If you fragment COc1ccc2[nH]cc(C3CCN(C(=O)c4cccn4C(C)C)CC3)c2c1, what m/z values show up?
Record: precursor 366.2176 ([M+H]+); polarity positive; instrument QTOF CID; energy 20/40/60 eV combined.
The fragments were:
66.0339 0.03 "C4H4N+"; 84.0808 0.03 "C5H10N+"; 94.0292 0.49 "C5H4NO+"; 136.0763 1.00 "C8H10NO+"; 158.0605 0.03 "C10H8NO+";
160.0761 0.05 "C10H10NO+"; 173.0842 0.08 "C11H11NO+"; 186.0915 0.03 "C12H12NO+"; 212.1073 0.04 "C14H14NO+"; 229.0975 0.07 "C13H13N2O2+";
231.1494 0.03 "C14H19N2O+"; 257.1286 0.05 "C15H17N2O2+"; 366.2182 0.11 "C22H28N3O2+"
